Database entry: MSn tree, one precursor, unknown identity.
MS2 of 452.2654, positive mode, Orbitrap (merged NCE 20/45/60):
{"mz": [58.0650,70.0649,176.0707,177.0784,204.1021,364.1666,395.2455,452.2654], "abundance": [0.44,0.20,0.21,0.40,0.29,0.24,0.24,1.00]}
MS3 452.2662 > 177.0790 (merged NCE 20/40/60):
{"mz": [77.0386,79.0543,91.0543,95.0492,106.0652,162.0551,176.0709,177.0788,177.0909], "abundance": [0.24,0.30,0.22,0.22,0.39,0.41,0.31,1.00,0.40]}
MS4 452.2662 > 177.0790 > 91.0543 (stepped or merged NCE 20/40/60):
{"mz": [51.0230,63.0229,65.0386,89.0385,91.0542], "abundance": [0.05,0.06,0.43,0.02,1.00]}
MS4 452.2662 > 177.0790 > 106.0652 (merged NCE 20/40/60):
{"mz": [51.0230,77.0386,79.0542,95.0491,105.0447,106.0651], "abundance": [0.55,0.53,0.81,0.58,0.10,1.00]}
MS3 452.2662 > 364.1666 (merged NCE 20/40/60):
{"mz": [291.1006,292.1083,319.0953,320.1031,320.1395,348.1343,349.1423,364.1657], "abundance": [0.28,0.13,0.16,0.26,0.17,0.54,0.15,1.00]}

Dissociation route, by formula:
C25H34N5O3+ -(C15H23N4O)-> C10H11NO2+ -(C3H4NO2)-> C7H7+
C25H34N5O3+ -(C15H23N4O)-> C10H11NO2+ -(C3H3O2)-> C7H8N+
C25H34N5O3+ -(C4H12N2)-> C21H22N3O3+
ADDUCT	[M+H]+
FORMULA	C25H33N5O3
NAME	(rac)-BAY1238097
SMILES	CNC(=O)N1N=C(c2ccc(N3CCN(C)CC3)cc2)c2cc(OC)c(OC)cc2CC1C
